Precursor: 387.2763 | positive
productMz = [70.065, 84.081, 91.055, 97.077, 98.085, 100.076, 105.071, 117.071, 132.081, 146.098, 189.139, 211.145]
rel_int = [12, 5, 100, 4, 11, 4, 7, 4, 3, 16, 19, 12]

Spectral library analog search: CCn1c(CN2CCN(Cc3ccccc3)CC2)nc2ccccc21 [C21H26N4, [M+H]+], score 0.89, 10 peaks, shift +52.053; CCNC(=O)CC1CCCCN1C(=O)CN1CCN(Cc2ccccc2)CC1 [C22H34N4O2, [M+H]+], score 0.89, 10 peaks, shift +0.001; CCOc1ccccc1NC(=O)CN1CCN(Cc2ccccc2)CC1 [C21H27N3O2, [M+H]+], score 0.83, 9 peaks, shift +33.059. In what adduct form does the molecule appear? [M+H]+. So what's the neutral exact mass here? 386.2682. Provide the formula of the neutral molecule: C22H34N4O2. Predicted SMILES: O=C(CN1CCN(Cc2ccccc2)CC1)N1CCCC1CN1CCOCC1. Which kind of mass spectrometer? Bruker timsTOF Pro 2. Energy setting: 60 eV. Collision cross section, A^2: 203.3.
